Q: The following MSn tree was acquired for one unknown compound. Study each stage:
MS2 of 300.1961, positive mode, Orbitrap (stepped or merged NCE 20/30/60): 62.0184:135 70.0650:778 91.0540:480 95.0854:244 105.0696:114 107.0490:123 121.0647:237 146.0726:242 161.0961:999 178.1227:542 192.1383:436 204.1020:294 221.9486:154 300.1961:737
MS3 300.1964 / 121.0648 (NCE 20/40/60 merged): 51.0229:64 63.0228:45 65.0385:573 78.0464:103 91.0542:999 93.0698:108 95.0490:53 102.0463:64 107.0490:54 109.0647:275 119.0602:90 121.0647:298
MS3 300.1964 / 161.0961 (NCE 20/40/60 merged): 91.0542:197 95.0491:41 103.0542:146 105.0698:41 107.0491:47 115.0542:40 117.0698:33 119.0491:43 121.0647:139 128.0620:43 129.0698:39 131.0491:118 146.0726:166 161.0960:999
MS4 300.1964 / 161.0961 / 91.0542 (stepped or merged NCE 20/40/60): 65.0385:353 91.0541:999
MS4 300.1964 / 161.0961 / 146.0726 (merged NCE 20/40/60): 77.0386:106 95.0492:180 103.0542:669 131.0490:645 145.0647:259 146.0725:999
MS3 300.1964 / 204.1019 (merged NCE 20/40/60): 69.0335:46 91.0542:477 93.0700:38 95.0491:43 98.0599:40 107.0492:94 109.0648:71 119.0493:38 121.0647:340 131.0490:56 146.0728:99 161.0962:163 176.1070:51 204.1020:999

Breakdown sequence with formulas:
C19H26NO2+, minus C11H17NO gives C8H9O+
C19H26NO2+, minus C8H13NO gives C11H13O+, minus C4H6O gives C7H7+
C19H26NO2+, minus C8H13NO gives C11H13O+, minus CH3 gives C10H10O+
C19H26NO2+, minus C7H12 gives C12H14NO2+
1. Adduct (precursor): [M+H-H2O]+
2. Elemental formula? C19H27NO3
3. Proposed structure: COc1ccccc1C1CCCN1C(=O)CC1(O)CCCCC1
